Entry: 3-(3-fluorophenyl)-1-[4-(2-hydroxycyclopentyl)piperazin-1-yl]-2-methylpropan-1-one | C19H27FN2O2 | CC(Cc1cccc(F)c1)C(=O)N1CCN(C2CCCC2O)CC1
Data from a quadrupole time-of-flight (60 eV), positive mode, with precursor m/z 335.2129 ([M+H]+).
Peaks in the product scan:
mz_values = { 83.029, 87.092, 109.045, 171.150 };
intensity_values = { 6, 5, 100, 2 };
